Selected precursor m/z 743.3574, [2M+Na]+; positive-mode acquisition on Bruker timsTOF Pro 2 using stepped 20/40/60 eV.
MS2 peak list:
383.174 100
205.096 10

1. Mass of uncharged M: 360.1838
2. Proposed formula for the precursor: C46H48N4NaO4+
3. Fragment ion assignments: 205.096 C9H14N2NaO2+
4. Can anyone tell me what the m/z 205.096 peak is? C9H14N2NaO2+
5. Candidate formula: C23H24N2O2
6. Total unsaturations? 13
7. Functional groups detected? amide; lactam; benzene ring
8. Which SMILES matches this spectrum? O=C(CN1CCCC1=O)NCC1CC2c3ccccc3C1c1ccccc12
